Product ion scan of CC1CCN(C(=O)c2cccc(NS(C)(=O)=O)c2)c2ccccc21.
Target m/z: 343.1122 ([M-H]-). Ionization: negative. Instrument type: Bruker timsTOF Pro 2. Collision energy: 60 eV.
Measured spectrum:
[263.1173 456 <C17H15N2O->; 247.0872 130 <C16H11N2O->; 237.1412 82 <C16H17N2->; 236.1075 106 <C16H14NO->; 169.0204 999 <C7H7NO2S->; 146.0971 177 <C10H12N->; 144.0831 101 <C10H10N->; 142.0659 205 <C10H8N->; 120.0443 76 <C7H6NO->; 118.0294 156 <C7H4NO->; 117.0217 116 <C7H3NO->; 91.0427 434 <C6H5N->; 90.0350 187 <C6H4N->; 89.0271 78 <C6H3N->; 78.9862 136 <CH3O2S->; 76.9700 100 <CHO2S->]
